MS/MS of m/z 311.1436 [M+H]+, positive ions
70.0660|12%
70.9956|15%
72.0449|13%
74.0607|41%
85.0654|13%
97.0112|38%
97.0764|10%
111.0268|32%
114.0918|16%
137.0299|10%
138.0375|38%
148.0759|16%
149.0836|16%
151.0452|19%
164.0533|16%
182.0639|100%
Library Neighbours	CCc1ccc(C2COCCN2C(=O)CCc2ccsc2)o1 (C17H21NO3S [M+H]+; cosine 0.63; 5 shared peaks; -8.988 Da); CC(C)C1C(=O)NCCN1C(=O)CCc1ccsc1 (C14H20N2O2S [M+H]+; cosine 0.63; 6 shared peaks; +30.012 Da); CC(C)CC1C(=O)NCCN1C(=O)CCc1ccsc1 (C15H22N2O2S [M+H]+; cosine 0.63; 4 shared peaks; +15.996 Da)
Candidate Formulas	C10H17F3N6O2 (-0.6 ppm), C15H22N2O3S (+3.9 ppm), C14H24ClFO4 (+5.2 ppm), C14H21F3O4 (-9.3 ppm); 38 CHNOPSFCl formulas within 10 ppm
Formula	C15H22N2O3S
Fragments	182.0639 C9H12NOS+, 138.0375 C7H8NS+, 74.0607 C3H8NO+
Smiles	O=C(CN1CCOC(c2cccs2)C1)NCC1CCCO1
Instrument	Bruker timsTOF Pro 2
Collision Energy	40 eV
Ccs	179.6
